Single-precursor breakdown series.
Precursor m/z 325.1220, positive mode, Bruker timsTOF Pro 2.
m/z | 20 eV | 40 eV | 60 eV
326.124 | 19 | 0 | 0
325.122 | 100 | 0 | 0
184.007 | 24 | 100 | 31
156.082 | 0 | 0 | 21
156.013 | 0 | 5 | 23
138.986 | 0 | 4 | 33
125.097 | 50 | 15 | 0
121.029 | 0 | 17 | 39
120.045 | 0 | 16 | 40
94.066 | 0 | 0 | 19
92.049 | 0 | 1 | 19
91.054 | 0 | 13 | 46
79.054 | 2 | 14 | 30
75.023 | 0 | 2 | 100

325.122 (C15H21N2O4S+) rules the low-energy spectrum, and 75.023 (C6H3+) rules the high-energy one.
{"adduct": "[M+H]+", "fragments": "184.007 C7H6NO3S+; 156.082 C11H10N+; 156.013 C6H6NO2S+; 138.986 C6H3O2S+; 125.097 C8H13O+; 121.029 C7H5O2+; 120.045 C7H6NO+; 94.066 C6H8N+", "formula": "C15H20N2O4S", "smiles": "CC1(NC(=O)c2ccc(S(N)(=O)=O)cc2)CCOC1C1CC1"}
